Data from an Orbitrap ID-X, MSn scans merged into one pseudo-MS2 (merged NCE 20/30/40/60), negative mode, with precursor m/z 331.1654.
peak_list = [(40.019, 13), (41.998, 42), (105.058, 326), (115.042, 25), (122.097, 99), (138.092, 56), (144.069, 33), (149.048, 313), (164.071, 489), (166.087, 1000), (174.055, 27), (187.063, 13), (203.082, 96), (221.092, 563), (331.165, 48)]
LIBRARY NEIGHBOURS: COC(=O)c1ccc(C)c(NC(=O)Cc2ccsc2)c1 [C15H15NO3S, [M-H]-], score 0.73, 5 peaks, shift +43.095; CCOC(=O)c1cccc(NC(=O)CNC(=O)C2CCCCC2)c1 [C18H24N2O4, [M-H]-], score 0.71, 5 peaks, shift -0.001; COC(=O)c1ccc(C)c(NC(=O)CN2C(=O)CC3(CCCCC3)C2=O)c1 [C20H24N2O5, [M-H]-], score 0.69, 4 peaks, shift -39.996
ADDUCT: [M-H]-
CANDIDATE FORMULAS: C18H27ClF2O (+2.5 ppm), C18H24N2O4 (-2.8 ppm), C16H23F3N2O2 (+4.6 ppm); 18 CHNOPSFCl formulas within 5 ppm
FORMULA: C18H24N2O4
RDBE: 8
NAME: Methyl 4-(2-(cyclohexanecarboxamido)acetamido)-3-methylbenzoate
SMILES: COC(=O)c1ccc(NC(=O)CNC(=O)C2CCCCC2)c(C)c1
